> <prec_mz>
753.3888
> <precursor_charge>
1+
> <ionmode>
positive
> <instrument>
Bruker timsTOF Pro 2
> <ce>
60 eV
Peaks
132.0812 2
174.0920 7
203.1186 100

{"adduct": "[2M+H]+", "neutral_mass": "376.1899", "formula": "C22H24N4O2", "smiles": "CCc1ccc(-c2noc(CN3CCc4c(cccc4NC(C)=O)C3)n2)cc1"}
